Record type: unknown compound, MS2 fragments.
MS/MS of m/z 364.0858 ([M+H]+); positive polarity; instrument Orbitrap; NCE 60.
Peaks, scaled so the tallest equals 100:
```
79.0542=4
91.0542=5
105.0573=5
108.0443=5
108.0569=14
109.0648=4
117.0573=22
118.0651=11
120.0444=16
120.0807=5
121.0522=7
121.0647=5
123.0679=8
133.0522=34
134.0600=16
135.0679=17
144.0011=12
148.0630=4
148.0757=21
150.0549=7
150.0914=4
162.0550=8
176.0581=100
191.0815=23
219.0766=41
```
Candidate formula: C17H15ClFN3O3. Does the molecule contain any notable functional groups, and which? amide; methoxy; urea; benzene ring; aryl fluoride; aryl chloride. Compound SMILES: COc1ccc(C(=O)Nc2cccc(F)c2Cl)cc1N1CCNC1=O.
